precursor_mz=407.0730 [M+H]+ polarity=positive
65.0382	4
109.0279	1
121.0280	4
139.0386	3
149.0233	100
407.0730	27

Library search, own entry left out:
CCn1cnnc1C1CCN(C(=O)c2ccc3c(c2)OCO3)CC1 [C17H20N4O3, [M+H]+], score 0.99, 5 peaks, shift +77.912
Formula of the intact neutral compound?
C18H18N2O5S2
Q: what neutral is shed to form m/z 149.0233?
C10H14N2O2S2
Best-matching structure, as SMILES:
O=C(c1ccc2c(c1)OCO2)N1CC2CC1CC2NS(=O)(=O)c1cccs1
Instrument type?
Orbitrap ID-X
Collision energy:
merged NCE 20/30/60
